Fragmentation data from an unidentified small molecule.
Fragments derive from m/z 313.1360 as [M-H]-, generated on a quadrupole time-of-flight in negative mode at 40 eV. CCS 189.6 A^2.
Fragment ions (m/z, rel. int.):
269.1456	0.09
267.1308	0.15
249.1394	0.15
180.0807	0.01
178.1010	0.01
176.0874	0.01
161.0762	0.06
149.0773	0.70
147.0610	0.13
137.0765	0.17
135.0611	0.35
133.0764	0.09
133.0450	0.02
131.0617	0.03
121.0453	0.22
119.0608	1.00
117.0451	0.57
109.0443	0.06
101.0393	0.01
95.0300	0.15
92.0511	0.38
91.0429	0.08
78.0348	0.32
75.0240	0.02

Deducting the [M-H]- adduct from the precursor gives 313.1360 + 1.0073 = 314.1433 Da.
Mass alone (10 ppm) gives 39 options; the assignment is C18H19FN2O2, error +0.7 ppm, RDBE 10.
Diagnostic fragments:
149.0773 C10H10F-, loss of C8H8N2O2
135.0611 C9H8F-, loss of C9H10N2O2
119.0608 C7H7N2-, loss of C11H11FO2
117.0451 C7H5N2-, loss of C11H13FO2
92.0511 C6H6N-, loss of C12H12FNO2
Which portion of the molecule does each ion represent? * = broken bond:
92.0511 *Cc1cncc(*)c1
The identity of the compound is O=C(O)c1cncc(CN2CCC(c3cccc(F)c3)CC2)c1, formula C18H19FN2O2.
